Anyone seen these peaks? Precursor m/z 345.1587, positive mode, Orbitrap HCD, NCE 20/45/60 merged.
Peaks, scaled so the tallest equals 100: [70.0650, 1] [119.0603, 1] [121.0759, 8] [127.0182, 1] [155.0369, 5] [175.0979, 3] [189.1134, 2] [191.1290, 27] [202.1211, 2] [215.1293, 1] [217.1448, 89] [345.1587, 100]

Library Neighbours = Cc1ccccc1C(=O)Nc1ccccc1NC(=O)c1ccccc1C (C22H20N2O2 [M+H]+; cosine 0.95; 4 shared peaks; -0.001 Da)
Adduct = [M+H]+
Neutral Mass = 344.1516
Candidate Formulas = C17H21ClN6 (-0.6 ppm), C13H28O8S (+2.7 ppm), C11H25FN4O5S (-4.5 ppm); 30 CHNOPSFCl formulas within 5 ppm
Formula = C17H21ClN6
Groups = pyridine, piperazine, pyrrolidine, pyrimidine, aryl chloride
Smiles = Clc1cnccc1N1CCN(c2cc(N3CCCC3)ncn2)CC1
Name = 4-[4-(3-CHLOROPYRIDIN-4-YL)PIPERAZIN-1-YL]-6-(PYRROLIDIN-1-YL)PYRIMIDINE
